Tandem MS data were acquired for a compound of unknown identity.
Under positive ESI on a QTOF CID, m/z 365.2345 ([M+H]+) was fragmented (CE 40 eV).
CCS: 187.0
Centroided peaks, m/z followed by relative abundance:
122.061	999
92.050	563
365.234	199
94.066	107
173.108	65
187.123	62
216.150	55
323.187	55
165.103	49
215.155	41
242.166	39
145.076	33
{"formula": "C22H28N4O", "smiles": "COc1ncccc1CN1CCCC(c2nc3ccccc3n2C(C)C)C1"}
